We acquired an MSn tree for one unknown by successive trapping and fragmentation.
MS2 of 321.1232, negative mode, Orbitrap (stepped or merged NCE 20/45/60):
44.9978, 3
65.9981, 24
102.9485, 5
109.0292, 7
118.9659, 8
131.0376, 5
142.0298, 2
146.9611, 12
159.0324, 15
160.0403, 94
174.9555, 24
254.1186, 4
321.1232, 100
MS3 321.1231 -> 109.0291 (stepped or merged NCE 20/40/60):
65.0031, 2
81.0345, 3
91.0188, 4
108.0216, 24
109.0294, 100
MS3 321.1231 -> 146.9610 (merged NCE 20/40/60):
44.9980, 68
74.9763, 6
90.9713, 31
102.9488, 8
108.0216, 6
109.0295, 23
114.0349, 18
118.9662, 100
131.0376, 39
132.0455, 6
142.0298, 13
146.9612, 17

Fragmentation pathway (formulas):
C19H17N2O3- -(C13H12N2O)-> C6H5O2-
What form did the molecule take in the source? [M-H]-. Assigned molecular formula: C19H18N2O3. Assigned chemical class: Cinnamic acids and derivatives / Hydroxycinnamic acids and derivatives. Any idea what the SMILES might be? C(CNC(=O)C(C#N)=Cc1ccc(O)c(O)c1)Cc1ccccc1. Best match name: TYRPHOSTIN AG 555.
